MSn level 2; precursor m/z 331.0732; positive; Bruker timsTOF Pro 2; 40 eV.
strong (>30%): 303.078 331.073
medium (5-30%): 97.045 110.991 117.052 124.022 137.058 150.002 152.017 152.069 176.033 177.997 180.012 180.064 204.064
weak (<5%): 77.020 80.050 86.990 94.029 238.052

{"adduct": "[M+H]+", "neutral_mass": "330.0650", "candidate_formulas": "C22H9F3 (+0.9 ppm), C14H13F3N2O2S (+2.8 ppm), C11H17ClF6S (+4.7 ppm), C16H14ClF3O2 (+7.5 ppm), C19H13F3S (-9.3 ppm); 99 CHNOPSFCl formulas within 10 ppm", "formula": "C14H13F3N2O2S", "fragments": "303.078 C13H14F3N2OS+; 117.052 C6H7F2+; 97.045 C6H6F+", "smiles": "O=C(c1cnc(-c2ccco2)s1)N1CCCC(C(F)(F)F)C1"}
